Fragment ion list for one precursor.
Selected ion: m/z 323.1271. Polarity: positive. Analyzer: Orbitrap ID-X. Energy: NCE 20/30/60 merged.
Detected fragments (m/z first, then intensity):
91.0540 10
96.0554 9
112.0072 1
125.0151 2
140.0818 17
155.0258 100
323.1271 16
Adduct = [M+H]+
Neutral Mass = 322.1197
Precursor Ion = C15H20ClN4O2+
Fragments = 155.0258 C8H8ClO+; 140.0818 C6H10N3O+; 91.0540 C7H7+
Diagnostic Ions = 125.0151 = chlorobenzyl, 91.0540 = benzyl/tropylium
Formula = C15H19ClN4O2
Rdbe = 8
Groups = methoxy; secondary amine; benzene ring; aryl chloride
Smiles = COc1ccc(CNCc2nnc3n2CCOCC3)c(Cl)c1
